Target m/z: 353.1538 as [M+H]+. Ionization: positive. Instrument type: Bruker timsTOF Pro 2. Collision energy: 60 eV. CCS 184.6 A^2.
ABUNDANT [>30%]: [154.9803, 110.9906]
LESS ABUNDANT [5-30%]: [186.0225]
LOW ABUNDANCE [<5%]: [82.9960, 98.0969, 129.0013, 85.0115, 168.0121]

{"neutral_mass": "352.1457", "formula": "C17H24N2O4S", "fragments": "186.0225 C7H8NO3S+; 154.9803 C6H3O3S+; 129.0013 C5H5O2S+; 110.9906 C5H3OS+; 98.0969 C6H12N+; 82.9960 C4H3S+", "name": "rac-5-{[(1R,2S)-2-(3-methoxypyrrolidin-1-yl)cyclopentyl](methyl)carbamoyl}thiophene-2-carboxylic acid", "smiles": "COC1CCN(C2CCCC2N(C)C(=O)c2ccc(C(=O)O)s2)C1"}
